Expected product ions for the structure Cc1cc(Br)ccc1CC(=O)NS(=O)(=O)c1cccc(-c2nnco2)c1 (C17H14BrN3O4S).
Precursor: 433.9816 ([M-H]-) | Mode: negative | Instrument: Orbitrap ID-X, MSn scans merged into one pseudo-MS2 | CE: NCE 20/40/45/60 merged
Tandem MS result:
         m/z      rel_int          Ion
      78.918           18          Br-
     102.035           21
     117.046           61      C7H5N2-
     118.030          100
     181.008           60   C7H5N2O2S-
     224.013           23   C8H6N3O3S-
     390.976           27
     433.982           52 C17H13BrN3O4S-
